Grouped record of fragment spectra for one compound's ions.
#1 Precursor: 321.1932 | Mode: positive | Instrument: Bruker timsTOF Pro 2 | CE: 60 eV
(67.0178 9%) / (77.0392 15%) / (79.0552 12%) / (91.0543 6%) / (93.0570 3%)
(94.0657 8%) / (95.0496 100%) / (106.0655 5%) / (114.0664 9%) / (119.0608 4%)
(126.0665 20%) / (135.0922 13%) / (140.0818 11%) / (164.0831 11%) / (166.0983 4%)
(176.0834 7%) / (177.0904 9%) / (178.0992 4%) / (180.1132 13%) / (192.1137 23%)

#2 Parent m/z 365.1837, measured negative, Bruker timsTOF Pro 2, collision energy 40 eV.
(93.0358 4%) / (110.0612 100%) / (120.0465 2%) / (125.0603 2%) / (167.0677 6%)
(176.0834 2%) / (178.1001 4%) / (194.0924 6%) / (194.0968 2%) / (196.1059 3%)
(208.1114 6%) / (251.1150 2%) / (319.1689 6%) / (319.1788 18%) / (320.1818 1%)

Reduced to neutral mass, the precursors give 320.1859 from 321.1932 as [M+H]+; 320.1855 from 365.1837 as [M+HCOO]-.
formula: C16H24N4O3
fragments: from the [M+H]+ precursor, 192.1137 C10H14N3O+, 180.1132 C9H14N3O+, 126.0665 C5H8N3O+, 95.0496 C6H7O+, 77.0392 C6H5+
smiles: Cn1nc(C2CC(O)C(CNC(=O)C=C3CCC3)C2)n(C)c1=O
